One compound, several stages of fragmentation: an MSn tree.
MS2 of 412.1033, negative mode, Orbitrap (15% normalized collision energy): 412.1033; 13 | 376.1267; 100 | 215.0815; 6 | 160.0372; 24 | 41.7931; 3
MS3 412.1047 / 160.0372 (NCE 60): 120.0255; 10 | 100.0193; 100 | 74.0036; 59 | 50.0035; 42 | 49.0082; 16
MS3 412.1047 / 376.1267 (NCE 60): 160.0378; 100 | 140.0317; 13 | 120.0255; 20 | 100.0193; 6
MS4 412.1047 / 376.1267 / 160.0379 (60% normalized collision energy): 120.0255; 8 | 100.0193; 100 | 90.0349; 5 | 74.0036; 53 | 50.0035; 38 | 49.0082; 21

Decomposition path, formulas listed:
C19H18ClF3N3O2-, minus C12H13ClN2O2 gives C7H5F3N-
C19H18ClF3N3O2-, minus ClH gives C19H17F3N3O2-, minus C12H12N2O2 gives C7H5F3N-
Question: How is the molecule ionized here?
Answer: [M+Cl]-
Question: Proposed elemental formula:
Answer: C19H18F3N3O2
Question: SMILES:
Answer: O=C(NCC1CC(=O)N(c2ccccc2)C1)Nc1ccccc1C(F)(F)F
